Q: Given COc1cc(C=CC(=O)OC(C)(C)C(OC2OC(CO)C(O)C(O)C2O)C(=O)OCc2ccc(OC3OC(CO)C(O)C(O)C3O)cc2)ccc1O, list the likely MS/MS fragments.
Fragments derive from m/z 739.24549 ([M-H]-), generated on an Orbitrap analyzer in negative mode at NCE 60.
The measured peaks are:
59.01351 19
71.01354 10
85.02922 2
89.02412 5
101.02416 4
113.02420 3
132.02144 23
134.03708 19
149.06049 3
160.01631 100
161.02406 3
175.03968 62
193.05000 8
